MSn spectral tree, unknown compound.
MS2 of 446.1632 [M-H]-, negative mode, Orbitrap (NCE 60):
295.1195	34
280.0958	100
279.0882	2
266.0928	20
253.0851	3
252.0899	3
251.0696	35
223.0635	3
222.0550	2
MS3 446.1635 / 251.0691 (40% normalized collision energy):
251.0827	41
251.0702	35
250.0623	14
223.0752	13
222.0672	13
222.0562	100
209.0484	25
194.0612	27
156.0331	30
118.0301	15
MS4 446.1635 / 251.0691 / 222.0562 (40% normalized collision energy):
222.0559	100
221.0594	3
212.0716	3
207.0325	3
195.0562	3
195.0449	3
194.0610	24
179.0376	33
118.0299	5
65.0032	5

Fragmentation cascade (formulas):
C24H21FN5O3-, minus C10H12FN2O gives C14H9N3O2-, minus HN2 gives C14H8NO2-
What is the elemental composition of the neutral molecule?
C24H22FN5O3
Propose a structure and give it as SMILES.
COc1ccc(-c2cc3nc4c(c(=O)n3[nH]2)CN(C(=O)NCc2cccc(F)c2)CC4)cc1
